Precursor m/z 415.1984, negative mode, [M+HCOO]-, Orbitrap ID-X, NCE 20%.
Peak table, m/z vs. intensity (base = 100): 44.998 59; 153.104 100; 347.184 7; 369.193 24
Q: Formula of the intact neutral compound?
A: C20H26N4O3
Q: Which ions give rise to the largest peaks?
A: 369.193 C20H25N4O3-, 153.104 C8H13N2O-
Q: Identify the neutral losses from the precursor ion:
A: CH2O2 (formic acid from the adduct) to 369.193
Q: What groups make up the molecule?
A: amide, lactam, urea, benzene ring, pyrrolidine
Q: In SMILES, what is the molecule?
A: O=C(NC1CC1)C1CCCN1C(=O)NCc1ccc(N2CCCC2=O)cc1
